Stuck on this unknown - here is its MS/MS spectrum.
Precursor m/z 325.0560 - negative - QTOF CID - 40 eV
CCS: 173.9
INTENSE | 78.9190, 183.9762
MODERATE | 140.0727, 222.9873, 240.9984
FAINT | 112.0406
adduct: [M-H]-
neutral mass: 326.0630
precursor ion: C14H18BrN2O2-
fragments: 240.9984 C9H10BrN2O-; 222.9873 C9H8BrN2-; 183.9762 C7H7BrN-; 140.0727 C7H10NO2-; 78.9190 Br-
diagnostic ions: 78.9190 = bromide
formula: C14H19BrN2O2
rdbe: 6
groups: amide; benzene ring; aryl bromide
name: N-{[(4-bromo-2-methylphenyl)carbamoyl]methyl}-2-methylbutanamide
smiles: C(=O)(CNC(=O)C(C)CC)Nc1ccc(Br)cc1C
